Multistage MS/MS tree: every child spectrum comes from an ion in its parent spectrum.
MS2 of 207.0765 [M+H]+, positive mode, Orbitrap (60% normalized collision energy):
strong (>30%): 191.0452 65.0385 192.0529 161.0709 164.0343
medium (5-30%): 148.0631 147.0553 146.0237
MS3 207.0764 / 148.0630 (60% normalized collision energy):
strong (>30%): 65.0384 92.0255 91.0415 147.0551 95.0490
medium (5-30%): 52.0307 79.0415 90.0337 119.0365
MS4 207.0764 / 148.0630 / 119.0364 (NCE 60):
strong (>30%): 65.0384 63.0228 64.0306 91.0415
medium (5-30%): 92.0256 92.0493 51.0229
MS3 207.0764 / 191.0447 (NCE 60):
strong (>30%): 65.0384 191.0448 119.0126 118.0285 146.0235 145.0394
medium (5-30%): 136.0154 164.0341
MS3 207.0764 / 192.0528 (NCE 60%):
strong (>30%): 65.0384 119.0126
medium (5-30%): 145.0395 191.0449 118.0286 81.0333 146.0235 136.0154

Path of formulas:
C10H11N2O3+, minus C2H3O2 gives C8H8N2O+, minus CH3N gives C7H5NO+
C10H11N2O3+, minus CH4 gives C9H7N2O3+
C10H11N2O3+, minus CH3 gives C9H8N2O3+
FORMULA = C10H10N2O3
SMILES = CN(C)c1nc2cc(C(=O)O)ccc2o1
